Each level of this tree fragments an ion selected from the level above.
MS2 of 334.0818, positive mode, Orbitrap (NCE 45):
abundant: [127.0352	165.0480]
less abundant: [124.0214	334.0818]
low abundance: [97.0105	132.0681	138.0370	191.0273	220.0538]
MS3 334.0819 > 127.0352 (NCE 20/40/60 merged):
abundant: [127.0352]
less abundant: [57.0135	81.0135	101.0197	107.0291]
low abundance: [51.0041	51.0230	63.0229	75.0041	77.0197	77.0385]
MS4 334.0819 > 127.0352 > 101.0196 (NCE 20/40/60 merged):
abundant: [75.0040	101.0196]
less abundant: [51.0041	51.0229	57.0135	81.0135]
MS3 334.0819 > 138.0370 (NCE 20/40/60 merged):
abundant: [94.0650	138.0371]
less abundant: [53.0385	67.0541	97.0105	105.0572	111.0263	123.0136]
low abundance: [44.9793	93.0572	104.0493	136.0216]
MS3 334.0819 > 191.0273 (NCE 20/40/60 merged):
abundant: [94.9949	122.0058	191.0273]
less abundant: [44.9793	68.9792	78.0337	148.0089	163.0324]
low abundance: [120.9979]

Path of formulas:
C16H14F2N3OS+ -(C9H9N3OS)-> C7H5F2+ -(C2H2)-> C5H3F2+
C16H14F2N3OS+ -(C7H7F2N)-> C9H7N2OS+
ADDUCT	[M+H]+
FORMULA	C16H13F2N3OS
SMILES	Cn1nc(-c2cccs2)cc1C(=O)NCc1ccc(F)cc1F
